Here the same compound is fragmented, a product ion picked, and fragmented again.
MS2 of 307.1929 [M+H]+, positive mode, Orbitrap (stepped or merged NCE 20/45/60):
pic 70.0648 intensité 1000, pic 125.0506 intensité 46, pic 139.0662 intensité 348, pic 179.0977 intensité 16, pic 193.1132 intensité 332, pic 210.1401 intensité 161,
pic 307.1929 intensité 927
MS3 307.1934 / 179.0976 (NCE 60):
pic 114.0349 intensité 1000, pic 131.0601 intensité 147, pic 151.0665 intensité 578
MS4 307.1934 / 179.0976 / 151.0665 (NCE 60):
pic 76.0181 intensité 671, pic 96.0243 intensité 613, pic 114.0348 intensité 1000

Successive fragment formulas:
C16H24FN4O+, minus C6H12N2O gives C10H12FN2+, minus C2H4 gives C8H8FN2+
From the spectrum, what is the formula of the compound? C16H23FN4O
Any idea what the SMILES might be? O=C(NCC1CCCN(c2ccc(F)cn2)C1)C1CCCN1
